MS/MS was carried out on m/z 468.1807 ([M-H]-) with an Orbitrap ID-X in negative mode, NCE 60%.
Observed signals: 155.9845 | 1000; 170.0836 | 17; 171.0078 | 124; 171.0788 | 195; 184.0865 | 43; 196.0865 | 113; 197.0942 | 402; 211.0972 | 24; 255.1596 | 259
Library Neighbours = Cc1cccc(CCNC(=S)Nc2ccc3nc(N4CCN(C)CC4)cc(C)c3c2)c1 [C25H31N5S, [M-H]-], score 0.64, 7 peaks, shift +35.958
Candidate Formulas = C24H28ClN5O3 (-0.2 ppm), C22H30ClF2N5S (+0.3 ppm), C17H34Cl2N7O2P (-1.9 ppm), C18H29F6NO6 (-4.1 ppm); 109 CHNOPSFCl formulas within 5 ppm
Formula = C24H28ClN5O3
Class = Piperazines
Smiles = COc1cc(OC)c(NC(=O)Nc2ccc3nc(N4CCN(C)CC4)cc(C)c3c2)cc1Cl
Name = 1-(5-chloro-2,4-dimethoxyphenyl)-3-[4-methyl-2-(4-methylpiperazin-1-yl)quinolin-6-yl]urea
